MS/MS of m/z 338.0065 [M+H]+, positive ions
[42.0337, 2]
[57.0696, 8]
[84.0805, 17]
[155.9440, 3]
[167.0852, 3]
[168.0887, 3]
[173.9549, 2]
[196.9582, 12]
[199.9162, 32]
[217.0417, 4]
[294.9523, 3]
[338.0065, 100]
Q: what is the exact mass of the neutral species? 336.9997
Molecular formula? C12H12BrN5S
Unsaturation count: 9
Structural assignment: CC(C)Cc1nnc2sc(-c3cncc(Br)c3)nn12
MS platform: Orbitrap ID-X
Energy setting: NCE 20/45/60 merged
